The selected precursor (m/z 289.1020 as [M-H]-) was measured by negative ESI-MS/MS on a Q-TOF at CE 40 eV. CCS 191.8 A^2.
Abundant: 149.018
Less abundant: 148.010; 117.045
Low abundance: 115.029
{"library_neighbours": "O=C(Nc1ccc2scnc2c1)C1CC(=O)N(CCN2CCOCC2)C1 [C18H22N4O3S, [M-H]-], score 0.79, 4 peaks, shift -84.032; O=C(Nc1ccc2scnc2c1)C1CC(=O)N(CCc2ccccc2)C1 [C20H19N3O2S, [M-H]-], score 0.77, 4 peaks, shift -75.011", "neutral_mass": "290.1089", "candidate_formulas": "C11H21ClF2O4 (-1.3 ppm), C15H18N2O2S (+1.3 ppm), C8H15FN8OS (+6.6 ppm), C17H16F2O2 (-8.8 ppm); 38 CHNOPSFCl formulas within 10 ppm", "formula": "C15H18N2O2S", "smiles": "O=C(CC1(O)CCCCC1)Nc1ccc2sncc2c1"}
